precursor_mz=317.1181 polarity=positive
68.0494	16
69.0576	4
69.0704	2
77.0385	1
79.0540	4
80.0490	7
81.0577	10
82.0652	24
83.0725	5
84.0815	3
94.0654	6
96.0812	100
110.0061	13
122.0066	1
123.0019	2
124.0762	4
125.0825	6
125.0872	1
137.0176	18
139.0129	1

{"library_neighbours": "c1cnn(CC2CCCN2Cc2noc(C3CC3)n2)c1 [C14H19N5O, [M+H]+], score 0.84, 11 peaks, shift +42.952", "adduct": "[M+H]+", "formula": "C14H16N6OS", "fragments": "137.0176 C6H5N2S+; 110.0061 C5H4NS+; 96.0812 C6H10N+; 82.0652 C5H8N+; 68.0494 C4H6N+", "smiles": "C(#N)c1ccsc1NC(=O)CN1CCCC1Cn1cncn1", "instrument": "Bruker timsTOF Pro 2", "collision_energy": "60 eV", "ccs": "166.4"}
